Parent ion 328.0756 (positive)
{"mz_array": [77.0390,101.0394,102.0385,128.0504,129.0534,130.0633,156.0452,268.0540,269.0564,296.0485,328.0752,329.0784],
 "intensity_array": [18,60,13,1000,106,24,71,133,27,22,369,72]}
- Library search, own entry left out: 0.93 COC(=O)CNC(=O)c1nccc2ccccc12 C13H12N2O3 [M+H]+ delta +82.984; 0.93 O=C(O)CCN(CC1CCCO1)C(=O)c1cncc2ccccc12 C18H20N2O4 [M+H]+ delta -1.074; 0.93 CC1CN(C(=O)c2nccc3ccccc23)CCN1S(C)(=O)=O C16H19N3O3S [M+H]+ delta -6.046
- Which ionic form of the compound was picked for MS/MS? [M+H]+
- Neutral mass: 327.0678
- State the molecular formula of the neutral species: C16H13N3O3S
- What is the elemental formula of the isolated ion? C16H14N3O3S+
- Resolved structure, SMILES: COC(=O)Cc1csc(NC(=O)c2ccc3ccccc3n2)n1
- Exam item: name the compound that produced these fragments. methyl 2-[2-(quinoline-2-amido)-1,3-thiazol-4-yl]acetate
- Instrument: Bruker timsTOF Pro 2
- Which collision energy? 20/40/60 eV combined
- CCS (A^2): 175.5
